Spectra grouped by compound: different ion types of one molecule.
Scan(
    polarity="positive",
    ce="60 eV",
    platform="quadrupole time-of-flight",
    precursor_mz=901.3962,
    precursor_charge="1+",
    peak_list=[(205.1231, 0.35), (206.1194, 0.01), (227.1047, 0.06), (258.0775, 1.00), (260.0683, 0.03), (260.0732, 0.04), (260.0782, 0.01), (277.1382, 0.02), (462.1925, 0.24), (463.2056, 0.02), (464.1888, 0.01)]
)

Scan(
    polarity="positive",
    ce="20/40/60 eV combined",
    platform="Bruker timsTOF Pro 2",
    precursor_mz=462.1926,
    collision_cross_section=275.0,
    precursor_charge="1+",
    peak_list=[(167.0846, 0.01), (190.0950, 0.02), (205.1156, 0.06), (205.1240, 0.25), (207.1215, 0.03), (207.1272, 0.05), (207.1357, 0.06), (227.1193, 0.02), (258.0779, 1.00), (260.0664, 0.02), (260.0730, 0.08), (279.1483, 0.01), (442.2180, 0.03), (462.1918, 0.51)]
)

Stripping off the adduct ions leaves 439.2035 from 901.3962 as [2M+Na]+, 439.2034 from 462.1926 as [M+Na]+.
Identify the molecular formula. C22H33NO6S. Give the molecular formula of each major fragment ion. from the [M+Na]+ precursor, 258.0779 C9H17NNaO4S+. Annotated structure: CCN(C(=O)C(C)OC(=O)c1cc(C(C)C)cc(C(C)C)c1O)C1CCS(=O)(=O)C1. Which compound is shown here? 1-[(1,1-dioxo-1lambda6-thiolan-3-yl)(ethyl)carbamoyl]ethyl 2-hydroxy-3,5-bis(propan-2-yl)benzoate.
